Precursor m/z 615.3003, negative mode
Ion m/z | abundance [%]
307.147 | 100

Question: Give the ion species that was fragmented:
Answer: [2M-H]-
Question: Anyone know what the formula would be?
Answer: C16H21FN2O3
Question: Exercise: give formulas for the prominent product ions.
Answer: 307.147 C16H20FN2O3-
Question: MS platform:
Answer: Bruker timsTOF Pro 2
Question: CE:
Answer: 20 eV
Question: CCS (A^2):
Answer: 244.8
